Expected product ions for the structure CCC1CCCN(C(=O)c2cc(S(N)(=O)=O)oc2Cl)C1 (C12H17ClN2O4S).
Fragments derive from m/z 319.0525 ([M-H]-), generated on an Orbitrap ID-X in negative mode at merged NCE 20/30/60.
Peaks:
strong (>30%): 319.0522 [C12H16ClN2O4S-] 175.1236 163.1236
medium (5-30%): 215.0854 [C9H15N2O2S-] 283.0754 [C12H15N2O4S-] 77.9649 [NO2S-] 183.1132 52.0188 [C3H2N-]
weak (<5%): 176.1075 [C11H14NO-] 41.9981 [CNO-] 63.9619 [O2S-] 161.1080
